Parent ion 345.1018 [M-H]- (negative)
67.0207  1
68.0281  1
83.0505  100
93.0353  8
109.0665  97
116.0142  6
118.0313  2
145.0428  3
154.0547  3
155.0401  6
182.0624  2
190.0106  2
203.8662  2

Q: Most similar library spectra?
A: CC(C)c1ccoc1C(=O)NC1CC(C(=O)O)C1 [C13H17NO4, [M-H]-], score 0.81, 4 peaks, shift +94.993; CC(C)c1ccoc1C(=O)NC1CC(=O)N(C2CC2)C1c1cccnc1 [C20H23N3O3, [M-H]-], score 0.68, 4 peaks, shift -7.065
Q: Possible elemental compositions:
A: C18H19ClN2O3 (+1.9 ppm), C18H22Cl2F2 (+7.0 ppm), C13H25ClF2N2S2 (-7.2 ppm), C16H18ClF3N2O (+9.0 ppm); 92 CHNOPSFCl formulas within 10 ppm
Q: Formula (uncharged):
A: C18H19ClN2O3
Q: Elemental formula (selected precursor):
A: C18H18ClN2O3-
Q: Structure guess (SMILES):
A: CC(C)c1ccoc1C(=O)Nc1ccc(Cl)c(C(=O)NC2CC2)c1
Q: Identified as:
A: N-[4-chloro-3-(cyclopropylcarbamoyl)phenyl]-3-(propan-2-yl)furan-2-carboxamide
Q: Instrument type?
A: Bruker timsTOF Pro 2
Q: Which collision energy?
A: 60 eV
Q: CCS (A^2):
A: 189.4
